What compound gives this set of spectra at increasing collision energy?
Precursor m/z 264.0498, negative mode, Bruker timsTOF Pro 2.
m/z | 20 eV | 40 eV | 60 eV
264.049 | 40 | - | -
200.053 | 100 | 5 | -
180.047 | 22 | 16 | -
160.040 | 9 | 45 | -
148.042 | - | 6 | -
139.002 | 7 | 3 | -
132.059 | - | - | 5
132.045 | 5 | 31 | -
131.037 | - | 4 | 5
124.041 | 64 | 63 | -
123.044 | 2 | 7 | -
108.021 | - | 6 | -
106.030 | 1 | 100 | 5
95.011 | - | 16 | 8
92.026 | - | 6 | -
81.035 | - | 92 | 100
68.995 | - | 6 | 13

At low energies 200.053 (C9H8F2NO2-) dominates the spectrum; 81.035 (C5H5O-) does so at high energies.
Question: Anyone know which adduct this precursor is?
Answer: [M-H]-
Question: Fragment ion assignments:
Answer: 200.053 C9H8F2NO2-, 180.047 C9H7FNO2-, 160.040 C9H6NO2-, 132.045 C8H6NO-, 124.041 C6H6NO2-, 106.030 C6H4NO-, 95.011 C3H2F3-, 81.035 C5H5O-
Question: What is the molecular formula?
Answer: C10H10F3NO4
Question: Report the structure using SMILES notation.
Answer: c1cc(C(=O)NC(CC(=O)O)C(F)(F)F)oc1C
Question: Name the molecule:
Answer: 4,4,4-trifluoro-3-[(5-methylfuran-2-yl)formamido]butanoic acid
